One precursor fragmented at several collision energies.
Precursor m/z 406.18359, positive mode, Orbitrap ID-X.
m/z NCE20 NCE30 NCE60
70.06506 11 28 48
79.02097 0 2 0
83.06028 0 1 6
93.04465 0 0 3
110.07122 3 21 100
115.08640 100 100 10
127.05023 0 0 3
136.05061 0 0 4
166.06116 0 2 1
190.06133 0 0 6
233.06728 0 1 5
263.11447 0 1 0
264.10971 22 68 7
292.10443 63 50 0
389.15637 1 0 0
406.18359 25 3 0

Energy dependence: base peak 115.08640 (C5H11N2O+) at low CE -> 110.07122 (C5H8N3+) at high CE.
Q: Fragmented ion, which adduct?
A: [M+H]+
Q: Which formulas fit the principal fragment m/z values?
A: 292.10443 C12H14N5O4+; 264.10971 C11H14N5O3+; 115.08640 C5H11N2O+; 110.07122 C5H8N3+; 70.06506 C4H8N+
Q: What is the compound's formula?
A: C17H23N7O5
Q: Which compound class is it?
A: Amino acids, peptides, and analogues
Q: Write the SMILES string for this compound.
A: CN1C(=O)CC(C(=O)NC(Cc2cnc[nH]2)C(=O)N2CCCC2C(N)=O)NC1=O
Q: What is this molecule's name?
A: Taltirelin
